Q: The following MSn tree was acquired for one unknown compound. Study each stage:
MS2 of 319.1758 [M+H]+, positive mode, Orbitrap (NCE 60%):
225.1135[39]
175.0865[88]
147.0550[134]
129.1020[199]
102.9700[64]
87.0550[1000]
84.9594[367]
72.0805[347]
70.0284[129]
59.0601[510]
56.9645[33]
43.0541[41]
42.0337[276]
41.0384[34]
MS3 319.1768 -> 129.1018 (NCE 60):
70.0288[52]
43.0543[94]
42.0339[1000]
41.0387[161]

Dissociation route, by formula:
C16H23N4O3+ -(C10H10N2O2)-> C6H13N2O+
FORMULA: C16H22N4O3
SMILES: CCOc1ccc(-c2noc(CN(CC(N)=O)C(C)C)n2)cc1
